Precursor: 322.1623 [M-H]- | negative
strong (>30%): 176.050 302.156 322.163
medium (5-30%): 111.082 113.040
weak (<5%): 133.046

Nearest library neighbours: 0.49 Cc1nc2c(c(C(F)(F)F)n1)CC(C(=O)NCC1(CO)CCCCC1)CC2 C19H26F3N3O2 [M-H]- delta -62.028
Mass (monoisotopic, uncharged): 323.1697
Candidate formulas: C18H23F2NO2 (-0.3 ppm), C12H25N3O7 (+1.0 ppm), C11H23F2N7S (-2.5 ppm), C14H30NO3PS (+3.6 ppm), C9H25N9S2 (+6.6 ppm); 25 CHNOPSFCl formulas within 10 ppm
Which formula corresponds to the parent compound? C18H23F2NO2
NEUTRAL_LOSSES: FH (hydrogen fluoride) to 302.156
Report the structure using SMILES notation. O=C(NCC1(CO)CCCCC1)C1CC1c1c(F)cccc1F
MS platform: Bruker timsTOF Pro 2
Collision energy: stepped 20/40/60 eV
Collision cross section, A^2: 182.3
